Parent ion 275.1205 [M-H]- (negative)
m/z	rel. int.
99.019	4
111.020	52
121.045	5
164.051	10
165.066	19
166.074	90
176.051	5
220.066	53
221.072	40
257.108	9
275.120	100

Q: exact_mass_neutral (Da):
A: 276.1274
Q: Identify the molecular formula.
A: C15H17FN2O2
Q: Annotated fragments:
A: 220.066 C11H9FN2O2-; 166.074 C8H10N2O2-; 165.066 C8H9N2O2-; 164.051 C9H7FNO-; 111.020 C4H3N2O2-
Q: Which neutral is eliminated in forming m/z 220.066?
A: C4H7
Q: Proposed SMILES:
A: C1(=O)NC(Cc2cccc(F)c2)C(=O)NC1CCC=C
Q: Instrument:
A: Bruker timsTOF Pro 2
Q: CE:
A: 20 eV
Q: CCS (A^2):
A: 163.6
